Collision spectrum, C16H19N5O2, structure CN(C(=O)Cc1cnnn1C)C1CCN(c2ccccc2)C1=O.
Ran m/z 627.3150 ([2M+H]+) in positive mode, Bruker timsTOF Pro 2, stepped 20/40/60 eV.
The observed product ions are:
<moz>96.044 106.067 124.052 191.117 286.155 314.162</moz>
<int>2 4 5 6 33 100</int>
<label>"C5H6NO+" "C7H8N+" "C5H6N3O+" "C11H15N2O+" "" "C16H20N5O2+"</label>
